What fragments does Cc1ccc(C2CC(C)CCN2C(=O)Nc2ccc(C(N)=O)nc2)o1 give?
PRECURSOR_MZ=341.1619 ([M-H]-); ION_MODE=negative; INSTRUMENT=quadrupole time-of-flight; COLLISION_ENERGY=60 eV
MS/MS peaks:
+++ (> 30 %): 136.1140 [C9H14N-]. ++ (5–30 %): 81.0347 [C5H5O-]; 83.0508 [C5H7O-]; 108.0447 [C6H6NO-]; 109.0659 [C7H9O-]; 123.0812 [C8H11O-]; 134.0602 [C8H8NO-]; 134.0966 [C9H12N-]; 149.0969 [C10H13O-]. + (≤ 5 %): 160.1138 [C11H14N-]; 178.1254 [C11H16NO-]; 179.1287.
Ion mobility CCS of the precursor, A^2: 192.0
